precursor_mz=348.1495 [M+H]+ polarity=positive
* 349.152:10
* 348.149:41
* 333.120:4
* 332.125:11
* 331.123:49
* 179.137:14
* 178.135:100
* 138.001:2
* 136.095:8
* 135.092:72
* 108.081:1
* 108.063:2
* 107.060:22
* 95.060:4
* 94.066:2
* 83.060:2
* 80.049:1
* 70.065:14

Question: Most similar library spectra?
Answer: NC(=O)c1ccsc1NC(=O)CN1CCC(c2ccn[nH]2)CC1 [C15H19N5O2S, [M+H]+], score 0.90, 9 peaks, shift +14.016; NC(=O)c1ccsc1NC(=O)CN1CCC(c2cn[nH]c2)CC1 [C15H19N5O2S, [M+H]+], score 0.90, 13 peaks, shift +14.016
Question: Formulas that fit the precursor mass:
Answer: C16H21N5O2S (+1.8 ppm), C15H23ClFN3O3 (+3.0 ppm), C20H23ClFNO (-8.6 ppm); 65 CHNOPSFCl formulas within 10 ppm
Question: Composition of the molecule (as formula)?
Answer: C16H21N5O2S
Question: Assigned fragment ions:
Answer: 331.123 C16H19N4O2S+, 178.135 C10H16N3+, 135.092 C8H11N2+, 107.060 C6H7N2+, 95.060 C5H7N2+, 70.065 C4H8N+
Question: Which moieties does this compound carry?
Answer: amide, tertiary amine, piperidine, thiophene, pyrazole
Question: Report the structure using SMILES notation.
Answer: c1csc(NC(=O)CN2CCC(c3cnn(C)c3)CC2)c1C(N)=O
Question: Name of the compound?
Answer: 2-{2-[4-(1-methyl-1H-pyrazol-4-yl)piperidin-1-yl]acetamido}thiophene-3-carboxamide
Question: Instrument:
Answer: Bruker timsTOF Pro 2
Question: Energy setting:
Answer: stepped 20/40/60 eV
Question: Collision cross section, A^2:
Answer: 190.9
